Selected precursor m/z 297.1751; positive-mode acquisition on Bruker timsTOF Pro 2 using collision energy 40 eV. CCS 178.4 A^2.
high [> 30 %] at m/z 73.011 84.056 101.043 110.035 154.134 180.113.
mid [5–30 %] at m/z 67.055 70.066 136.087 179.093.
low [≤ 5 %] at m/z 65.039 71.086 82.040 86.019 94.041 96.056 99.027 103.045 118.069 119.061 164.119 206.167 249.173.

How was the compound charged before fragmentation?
[M+H]+
What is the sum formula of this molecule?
C14H24N4OS
Peak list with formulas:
180.113 C9H14N3O+; 110.035 C4H4N3O+; 101.043 C5H9S+; 84.056 C3H6N3+; 73.011 C3H5S+
The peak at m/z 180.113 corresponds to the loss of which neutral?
C5H11NS
Write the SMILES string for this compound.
CSC1(CNC(=O)Nc2ccn(CCC(C)C)n2)CC1
